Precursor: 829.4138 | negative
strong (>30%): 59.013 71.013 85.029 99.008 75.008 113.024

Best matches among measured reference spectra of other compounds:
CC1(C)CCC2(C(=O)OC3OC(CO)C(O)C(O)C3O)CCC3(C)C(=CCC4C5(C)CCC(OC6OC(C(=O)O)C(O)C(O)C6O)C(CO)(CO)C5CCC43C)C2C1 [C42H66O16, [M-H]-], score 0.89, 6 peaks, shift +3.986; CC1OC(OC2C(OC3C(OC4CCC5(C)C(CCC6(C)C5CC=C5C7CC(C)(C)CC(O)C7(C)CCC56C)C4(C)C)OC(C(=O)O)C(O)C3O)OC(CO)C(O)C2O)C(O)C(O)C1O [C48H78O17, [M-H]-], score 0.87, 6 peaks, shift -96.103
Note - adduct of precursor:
[M+Cl]-
Mass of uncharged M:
794.4453
Molecular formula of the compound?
C42H66O14
Output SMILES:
OC1C(OC2C(OC3CCC4(C)C(CCC5(C)C4CC=C4C6CC(C)(C)CCC6(C(=O)O)CCC45C)C3(C)C)OC(C(=O)O)C(O)C2O)OC(CO)C(O)C1O
Compound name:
Zingibroside R1
Producer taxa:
Hedera taurica, Panax japonicus
Instrument:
Orbitrap ID-X
Collision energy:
NCE 60
